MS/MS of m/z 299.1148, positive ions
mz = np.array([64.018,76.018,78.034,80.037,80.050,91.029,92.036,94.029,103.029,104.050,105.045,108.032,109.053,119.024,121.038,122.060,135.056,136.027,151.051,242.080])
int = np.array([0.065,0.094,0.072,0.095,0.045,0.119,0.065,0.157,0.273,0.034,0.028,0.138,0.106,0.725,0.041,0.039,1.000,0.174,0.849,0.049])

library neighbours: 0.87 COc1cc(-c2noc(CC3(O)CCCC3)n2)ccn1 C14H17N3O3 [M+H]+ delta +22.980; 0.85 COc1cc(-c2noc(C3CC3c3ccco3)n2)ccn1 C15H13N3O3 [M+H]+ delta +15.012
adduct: [M+H]+
formula: C15H14N4O3
fragments: 94.029 C5H4NO+, 78.034 C5H4N+, 76.018 C5H2N+
smiles: O(C)c1cc(-c2noc(-c3ncccc3OCC)n2)ccn1
name: 3-ethoxy-2-[3-(2-methoxypyridin-4-yl)-1,2,4-oxadiazol-5-yl]pyridine
instrument: Bruker timsTOF Pro 2
collision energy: 60 eV
ccs: 171.7
